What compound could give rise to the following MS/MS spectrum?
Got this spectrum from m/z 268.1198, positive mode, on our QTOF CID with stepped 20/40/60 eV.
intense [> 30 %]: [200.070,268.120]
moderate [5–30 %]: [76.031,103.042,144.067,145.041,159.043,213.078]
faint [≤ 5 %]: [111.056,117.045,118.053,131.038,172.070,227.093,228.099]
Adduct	[M+H]+
Formula	C14H13N5O
Smiles	CCCc1nc2c3ccccc3n(CC#N)c(=O)n2n1
Name	2-{5-oxo-2-propyl-5H,6H-[1,2,4]triazolo[1,5-c]quinazolin-6-yl}acetonitrile
